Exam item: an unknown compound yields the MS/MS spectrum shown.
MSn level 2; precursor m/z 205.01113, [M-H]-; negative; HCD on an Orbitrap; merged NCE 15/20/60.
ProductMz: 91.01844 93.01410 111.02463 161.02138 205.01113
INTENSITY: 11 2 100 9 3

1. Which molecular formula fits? C8H5F3O3
2. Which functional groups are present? carboxylic acid; benzene ring; aryl fluoride
3. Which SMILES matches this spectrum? O=C(O)c1ccc(F)cc1OC(F)F
4. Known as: 2-(difluoromethoxy)-4-fluorobenzoic acid
